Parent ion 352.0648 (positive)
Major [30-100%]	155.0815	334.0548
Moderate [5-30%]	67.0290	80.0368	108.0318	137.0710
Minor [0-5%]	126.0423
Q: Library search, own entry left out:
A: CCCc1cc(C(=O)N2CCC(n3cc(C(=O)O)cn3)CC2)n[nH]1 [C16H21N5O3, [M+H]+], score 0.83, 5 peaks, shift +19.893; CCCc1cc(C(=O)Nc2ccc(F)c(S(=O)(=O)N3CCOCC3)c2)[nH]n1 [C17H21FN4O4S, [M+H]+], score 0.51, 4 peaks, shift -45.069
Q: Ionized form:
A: [M+H]+
Q: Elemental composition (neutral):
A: C15H18BrN3O2
Q: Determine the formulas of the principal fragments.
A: 334.0548 C15H17BrN3O+, 137.0710 C7H9N2O+, 80.0368 C4H4N2+
Q: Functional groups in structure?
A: amide, alcohol, benzene ring, pyrazole, aryl bromide
Q: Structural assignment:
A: CCCc1cc(C(=O)NCC(O)c2cccc(Br)c2)n[nH]1
Q: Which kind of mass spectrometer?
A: Orbitrap ID-X, MSn scans merged into one pseudo-MS2
Q: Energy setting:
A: NCE 15/20/40/60 merged
